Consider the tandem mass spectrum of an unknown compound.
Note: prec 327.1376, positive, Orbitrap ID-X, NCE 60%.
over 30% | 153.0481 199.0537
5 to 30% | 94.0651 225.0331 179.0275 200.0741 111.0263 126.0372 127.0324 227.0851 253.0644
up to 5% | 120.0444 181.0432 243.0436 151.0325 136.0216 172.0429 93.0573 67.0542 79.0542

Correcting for [M+H]+, the parent compound comes out at 327.1376 - 1.0073 = 326.1303 Da.
Candidates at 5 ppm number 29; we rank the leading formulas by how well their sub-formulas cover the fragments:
C15H22N2O4S +0.9 ppm, 100%
C9H23N6O3PS +4.1 ppm, 85%
C14H24ClFO5 +2.1 ppm, 65%
Given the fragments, C15H22N2O4S is the most plausible formula (+0.9 ppm; RDBE 6).
My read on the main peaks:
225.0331 C9H9N2O3S+, loss of C6H14O
199.0537 C8H11N2O2S+, loss of C7H12O2
179.0275 C8H7N2OS+, loss of C7H16O3
153.0481 C7H9N2S+, loss of C8H14O4
126.0372 C6H8NS+, loss of C9H15NO4
Each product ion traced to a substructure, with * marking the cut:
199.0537 *c1nc(NC(=O)OC(C)(C)C)sc1*
153.0481 *Nc1nc2c(s1)CC(*)CC2
With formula C15H22N2O4S, the structure that explains the spectrum is CCOC(=O)C1CCc2nc(NC(=O)OC(C)(C)C)sc2C1.
The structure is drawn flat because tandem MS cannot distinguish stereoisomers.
